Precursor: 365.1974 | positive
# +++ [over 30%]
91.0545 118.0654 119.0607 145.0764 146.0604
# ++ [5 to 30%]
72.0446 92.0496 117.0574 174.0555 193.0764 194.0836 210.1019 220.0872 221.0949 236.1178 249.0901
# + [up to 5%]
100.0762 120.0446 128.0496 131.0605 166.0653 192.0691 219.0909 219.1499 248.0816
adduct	[M+H]+
formula	C21H24N4O2
fragments	146.0604 C9H8NO+, 145.0764 C9H9N2+, 119.0607 C7H7N2+, 118.0654 C8H8N+, 117.0574 C8H7N+
groups	amide, benzene ring, imidazole
name	3-[2-(1H-1,3-benzodiazol-1-yl)propanamido]-N,N-diethylbenzamide
smiles	CCN(CC)C(=O)c1cccc(NC(=O)C(C)n2cnc3ccccc32)c1
instrument	Bruker timsTOF Pro 2
collision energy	60 eV
ccs	182.5
